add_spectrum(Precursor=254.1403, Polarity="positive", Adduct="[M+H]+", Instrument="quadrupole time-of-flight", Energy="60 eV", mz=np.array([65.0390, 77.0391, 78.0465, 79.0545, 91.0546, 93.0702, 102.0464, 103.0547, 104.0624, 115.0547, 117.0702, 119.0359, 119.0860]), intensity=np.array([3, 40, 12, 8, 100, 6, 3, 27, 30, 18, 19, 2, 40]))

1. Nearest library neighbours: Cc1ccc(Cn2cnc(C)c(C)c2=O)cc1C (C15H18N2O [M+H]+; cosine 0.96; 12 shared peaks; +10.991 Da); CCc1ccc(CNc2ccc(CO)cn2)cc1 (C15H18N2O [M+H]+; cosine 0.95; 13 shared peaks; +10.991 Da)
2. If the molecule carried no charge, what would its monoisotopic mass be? 253.1327
3. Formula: C14H15N5
4. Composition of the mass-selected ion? C14H16N5+
5. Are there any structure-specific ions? 91.0546 = benzyl/tropylium; 77.0391 = phenyl
6. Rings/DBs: 10
7. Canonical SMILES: c1nc2c(N)ncnc2n1Cc1cc(C)ccc1C
